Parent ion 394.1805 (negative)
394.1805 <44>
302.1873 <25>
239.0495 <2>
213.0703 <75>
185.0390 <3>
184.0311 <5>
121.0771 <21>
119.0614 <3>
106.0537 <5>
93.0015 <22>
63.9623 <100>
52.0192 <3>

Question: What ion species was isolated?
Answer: [M-H]-
Question: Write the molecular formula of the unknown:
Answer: C19H29N3O4S
Question: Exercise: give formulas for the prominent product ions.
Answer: 302.1873 C17H24N3O2-; 213.0703 C9H13N2O2S-; 121.0771 C7H9N2-; 93.0015 C2H5O2S-; 63.9623 O2S-
Question: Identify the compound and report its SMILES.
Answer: CCS(=O)(=O)Nc1ccc(NC(=O)NC2C(C)C(OC)C23CCC3)cc1C
Question: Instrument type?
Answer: Orbitrap ID-X, MSn scans merged into one pseudo-MS2
Question: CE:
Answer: NCE 20/40/45/60 merged
